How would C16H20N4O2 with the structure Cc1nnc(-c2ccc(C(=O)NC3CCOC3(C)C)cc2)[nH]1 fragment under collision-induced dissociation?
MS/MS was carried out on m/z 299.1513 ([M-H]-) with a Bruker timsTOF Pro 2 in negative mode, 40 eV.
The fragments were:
BEGIN PEAKS
(157.0648,72);
(158.0721,41);
(183.0677,10);
(185.0586,4);
(201.0783,26);
(239.0943,7);
(256.1198,6);
(299.1517,100)
END PEAKS
Collision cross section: 184.0
